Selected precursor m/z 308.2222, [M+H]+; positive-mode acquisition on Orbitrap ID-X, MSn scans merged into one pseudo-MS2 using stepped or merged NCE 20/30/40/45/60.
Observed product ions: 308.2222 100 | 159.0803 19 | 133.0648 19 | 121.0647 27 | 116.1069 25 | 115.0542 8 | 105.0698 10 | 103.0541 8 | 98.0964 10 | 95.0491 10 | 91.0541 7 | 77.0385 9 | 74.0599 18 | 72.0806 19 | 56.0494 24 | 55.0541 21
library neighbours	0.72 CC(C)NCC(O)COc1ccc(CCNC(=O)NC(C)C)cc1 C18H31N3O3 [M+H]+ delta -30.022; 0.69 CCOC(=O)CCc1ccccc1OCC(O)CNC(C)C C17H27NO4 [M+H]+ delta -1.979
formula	C18H29NO3
diagnostic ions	77.0385 = phenyl
class	Tyrosols and derivatives
groups	alcohol; secondary amine; benzene ring
smiles	CC(C)NCC(O)COc1ccc(CCOCC2CC2)cc1
name	Levobetaxolol
